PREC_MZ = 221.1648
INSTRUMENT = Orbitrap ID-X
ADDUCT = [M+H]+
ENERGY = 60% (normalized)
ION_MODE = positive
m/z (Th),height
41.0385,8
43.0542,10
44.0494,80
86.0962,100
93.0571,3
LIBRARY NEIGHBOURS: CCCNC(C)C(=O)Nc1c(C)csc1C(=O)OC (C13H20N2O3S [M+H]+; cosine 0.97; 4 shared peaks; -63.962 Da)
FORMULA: C13H20N2O
FRAGMENTS: 86.0962 C5H12N+, 44.0494 C2H6N+, 43.0542 C3H7+
CLASS: Amino acids, peptides, and analogues
SMILES: CCCNC(C)C(=O)Nc1ccccc1C
NAME: prilocaine
